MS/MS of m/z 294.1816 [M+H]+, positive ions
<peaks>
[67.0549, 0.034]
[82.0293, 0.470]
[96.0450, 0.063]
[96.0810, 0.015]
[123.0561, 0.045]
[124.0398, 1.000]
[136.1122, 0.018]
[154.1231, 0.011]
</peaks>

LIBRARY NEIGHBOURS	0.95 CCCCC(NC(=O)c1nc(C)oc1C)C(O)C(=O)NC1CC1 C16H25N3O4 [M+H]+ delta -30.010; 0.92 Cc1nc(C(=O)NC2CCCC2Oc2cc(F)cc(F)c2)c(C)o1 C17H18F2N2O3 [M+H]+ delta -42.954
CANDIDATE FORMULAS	C15H23N3O3 (+1.3 ppm), C13H28NO4P (-4.3 ppm), C14H28ClNO3 (-4.9 ppm), C8H20FN9O2 (+6.6 ppm); 13 CHNOPSFCl formulas within 10 ppm
FORMULA	C15H23N3O3
FRAGMENTS	124.0398 C6H6NO2+; 123.0561 C6H7N2O+; 96.0450 C5H6NO+; 82.0293 C4H4NO+; 67.0549 C5H7+
SMILES	Cc1nc(C(=O)NC2CCCC2N2CCC(O)C2)c(C)o1
INSTRUMENT	Bruker timsTOF Pro 2
COLLISION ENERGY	60 eV
CCS	171.5
